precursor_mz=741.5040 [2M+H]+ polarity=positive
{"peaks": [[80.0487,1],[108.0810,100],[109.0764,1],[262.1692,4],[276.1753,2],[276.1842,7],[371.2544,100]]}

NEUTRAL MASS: 370.2481
FORMULA: C20H30N6O
FRAGMENTS: 371.2544 C20H31N6O+, 276.1842 C14H22N5O+, 108.0810 C7H10N+
SMILES: n1(CC)ccc(CNC2CCN(c3nc(C(=O)N(C)C)nc(C)c3C)C2)c1
NAME: 4-[(3R)-3-{[(1-ethyl-1H-pyrrol-3-yl)methyl]amino}pyrrolidin-1-yl]-N,N,5,6-tetramethylpyrimidine-2-carboxamide
INSTRUMENT: Bruker timsTOF Pro 2
COLLISION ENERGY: 40 eV
CCS: 267.6
